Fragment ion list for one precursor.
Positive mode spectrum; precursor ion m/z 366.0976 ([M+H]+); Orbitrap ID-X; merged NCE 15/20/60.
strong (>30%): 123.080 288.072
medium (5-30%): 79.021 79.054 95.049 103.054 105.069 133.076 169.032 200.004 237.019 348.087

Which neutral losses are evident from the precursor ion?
H2O (water) to 348.087
What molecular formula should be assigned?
C15H18F3NO4S
Translate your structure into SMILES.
O=S(C)(=O)c1cc(CNC(=O)C2(O)CCCC2)cc(C(F)(F)F)c1
